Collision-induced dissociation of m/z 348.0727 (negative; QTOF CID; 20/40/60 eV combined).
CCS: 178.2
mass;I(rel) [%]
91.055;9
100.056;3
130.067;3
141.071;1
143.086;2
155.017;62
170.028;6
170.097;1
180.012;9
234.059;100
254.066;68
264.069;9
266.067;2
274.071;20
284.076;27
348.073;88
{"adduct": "[M-H]-", "neutral_mass": "349.0796", "precursor_ion": "C14H16F2NO5S-", "formula": "C14H17F2NO5S", "groups": "carboxylic acid; alcohol; sulfonamide; benzene ring; piperidine", "smiles": "Cc1c(C(=O)O)cccc1S(=O)(=O)N1CCC(F)(F)C(CO)C1"}
